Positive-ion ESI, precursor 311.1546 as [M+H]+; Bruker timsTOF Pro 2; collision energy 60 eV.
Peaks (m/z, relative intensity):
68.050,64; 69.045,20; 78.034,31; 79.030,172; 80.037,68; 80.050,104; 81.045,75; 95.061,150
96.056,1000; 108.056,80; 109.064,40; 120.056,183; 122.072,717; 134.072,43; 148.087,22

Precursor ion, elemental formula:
C14H23N4O2S+
Propose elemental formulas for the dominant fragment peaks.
122.072 C6H8N3+; 120.056 C6H6N3+; 96.056 C4H6N3+
What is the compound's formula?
C14H22N4O2S
Contained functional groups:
aniline nitrogen; sulfonamide; piperazine; pyrimidine
Please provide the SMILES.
O=S(=O)(CC1CCCC1)N1CCN(c2ncccn2)CC1
